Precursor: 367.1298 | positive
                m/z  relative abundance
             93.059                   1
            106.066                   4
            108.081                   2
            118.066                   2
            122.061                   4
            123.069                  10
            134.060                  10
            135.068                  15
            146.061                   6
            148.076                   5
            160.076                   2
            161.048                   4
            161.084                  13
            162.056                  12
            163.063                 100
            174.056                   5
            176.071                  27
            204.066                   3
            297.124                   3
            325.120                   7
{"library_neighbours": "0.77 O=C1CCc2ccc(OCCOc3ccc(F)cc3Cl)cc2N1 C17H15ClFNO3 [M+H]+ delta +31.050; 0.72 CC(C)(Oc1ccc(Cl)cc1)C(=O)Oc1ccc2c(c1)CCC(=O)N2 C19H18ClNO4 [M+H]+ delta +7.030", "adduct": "[M+H]+", "formula": "C20H18N2O5", "fragments": "176.071 C10H10NO2+, 163.063 C9H9NO2+, 135.068 C8H9NO+", "groups": "ester; lactam; benzene ring", "smiles": "O=C1CCc2cc(OCC(=O)Oc3ccc4c(c3)CCC(=O)N4)ccc2N1", "instrument": "Bruker timsTOF Pro 2", "collision_energy": "40 eV", "ccs": "200.6"}
